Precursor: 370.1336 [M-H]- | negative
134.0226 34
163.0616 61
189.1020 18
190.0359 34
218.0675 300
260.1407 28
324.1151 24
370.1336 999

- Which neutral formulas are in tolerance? C14H26FNO7S (-1.4 ppm), C18H21N5O2S (-1.9 ppm), C12H20F3N5O5 (-2.1 ppm), C19H22N3O3P (+2.7 ppm), C14H23F2NO8 (+4.6 ppm); 38 CHNOPSFCl formulas within 5 ppm
- Elemental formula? C18H21N5O2S
- Major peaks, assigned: 218.0675 C9H8N5O2-, 190.0359 C7H4N5O2-, 163.0616 C7H7N4O-, 134.0226 C5H2N4O-
- Resolved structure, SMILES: CCOc1nccn2c(CNC(=O)C3(c4cccs4)CCCC3)nnc12
- Instrument: Orbitrap ID-X
- Which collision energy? 20% (normalized)
